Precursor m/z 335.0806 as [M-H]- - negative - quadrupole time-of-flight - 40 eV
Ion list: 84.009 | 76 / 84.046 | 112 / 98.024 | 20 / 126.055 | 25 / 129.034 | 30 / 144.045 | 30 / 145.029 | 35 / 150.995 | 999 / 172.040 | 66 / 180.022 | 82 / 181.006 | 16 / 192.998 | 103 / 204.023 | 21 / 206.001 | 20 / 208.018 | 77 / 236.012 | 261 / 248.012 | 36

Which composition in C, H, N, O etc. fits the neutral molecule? C16H17ClN2O4
Best-matching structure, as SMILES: O=C(NCC(O)CN1CCCC1=O)c1ccc(Cl)c2occc12
